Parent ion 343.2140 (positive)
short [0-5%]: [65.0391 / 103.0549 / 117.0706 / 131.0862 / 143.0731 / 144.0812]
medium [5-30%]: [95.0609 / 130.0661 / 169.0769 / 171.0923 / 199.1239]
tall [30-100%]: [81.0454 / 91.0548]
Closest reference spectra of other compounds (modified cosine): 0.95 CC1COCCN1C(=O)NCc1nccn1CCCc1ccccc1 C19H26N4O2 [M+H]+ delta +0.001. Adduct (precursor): [M+H]+. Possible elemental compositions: C19H26N4O2 (+3.4 ppm), C15H31FO7 (+3.9 ppm), C12H23FN10O (+7.9 ppm), C24H26N2 (-8.4 ppm); 32 CHNOPSFCl formulas within 10 ppm. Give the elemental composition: C19H26N4O2. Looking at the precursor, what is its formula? C19H27N4O2+. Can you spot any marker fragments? 91.0548 = benzyl/tropylium. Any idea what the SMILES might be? CC1CN(C(=O)NCc2nccn2CCCc2ccccc2)CCO1. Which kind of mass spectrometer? Bruker timsTOF Pro 2. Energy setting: 60 eV. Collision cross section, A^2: 183.5.
